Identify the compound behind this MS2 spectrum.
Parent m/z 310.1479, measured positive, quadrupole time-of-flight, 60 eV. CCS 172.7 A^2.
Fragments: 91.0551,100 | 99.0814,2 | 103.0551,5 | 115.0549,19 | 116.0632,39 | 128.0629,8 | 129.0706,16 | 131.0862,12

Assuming [M+H]+, subtracting the adduct gives 310.1479 - 1.0073 = 309.1406 Da for the neutral.
Accurate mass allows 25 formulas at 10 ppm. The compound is C16H23NO3S (+2.5 ppm, 6 rings plus double bonds).
Peak-by-peak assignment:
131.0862 C10H11+, loss of C6H13NO3S
129.0706 C10H9+, loss of C6H15NO3S
116.0632 C9H8+, loss of C7H16NO3S
115.0549 C9H7+, loss of C7H17NO3S
91.0551 C7H7+, loss of C9H17NO3S; benzyl/tropylium
Output: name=N-[(oxan-4-yl)methyl]-5,6,7,8-tetrahydronaphthalene-2-sulfonamide; formula=C16H23NO3S; smiles=O=S(=O)(NCC1CCOCC1)c1ccc2c(c1)CCCC2
